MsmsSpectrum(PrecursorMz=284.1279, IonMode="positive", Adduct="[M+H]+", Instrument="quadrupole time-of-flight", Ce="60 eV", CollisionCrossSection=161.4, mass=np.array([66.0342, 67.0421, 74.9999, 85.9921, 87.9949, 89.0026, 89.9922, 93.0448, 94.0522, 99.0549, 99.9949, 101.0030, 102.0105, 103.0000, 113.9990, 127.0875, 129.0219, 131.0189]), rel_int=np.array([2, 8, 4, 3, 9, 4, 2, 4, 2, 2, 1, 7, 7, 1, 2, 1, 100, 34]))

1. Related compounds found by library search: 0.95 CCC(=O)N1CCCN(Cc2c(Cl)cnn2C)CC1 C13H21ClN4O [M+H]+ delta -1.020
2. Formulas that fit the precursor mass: C12H18ClN5O (+2.2 ppm), C10H17N7OS (-3.2 ppm), C10H14FN7O2 (+4.7 ppm); 27 CHNOPSFCl formulas within 10 ppm
3. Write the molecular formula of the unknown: C12H18ClN5O
4. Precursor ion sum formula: C12H19ClN5O+
5. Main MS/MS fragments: 129.0219 C5H6ClN2+, 93.0448 C5H5N2+, 67.0421 C4H5N+
6. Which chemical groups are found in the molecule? tertiary amine; urea; piperidine; pyrazole; aryl chloride
7. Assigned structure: CN1C(=O)NC2CN(Cc3c(Cl)cnn3C)CCC21
